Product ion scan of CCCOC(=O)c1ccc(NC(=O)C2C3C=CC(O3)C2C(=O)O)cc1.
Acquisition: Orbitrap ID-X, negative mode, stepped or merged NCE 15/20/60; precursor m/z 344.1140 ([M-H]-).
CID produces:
{"masses": [276.0865, 232.0970, 190.0500, 178.0864, 146.0605, 135.0318],
 "heights": [100, 41, 18, 44, 14, 26],
 "ann": ["C14H14NO5-", "C13H14NO3-", "C10H8NO3-", "C10H12NO2-", "C9H8NO-", "C7H5NO2-"]}
